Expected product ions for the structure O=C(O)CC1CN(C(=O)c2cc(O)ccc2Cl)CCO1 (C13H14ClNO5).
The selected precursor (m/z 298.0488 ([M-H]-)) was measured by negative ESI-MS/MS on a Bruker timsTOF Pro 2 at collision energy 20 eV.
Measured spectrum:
# M/Z,rel. int.
126.996,3
170.986,7
214.028,5
218.082,11
254.059,75
280.038,3
298.049,100
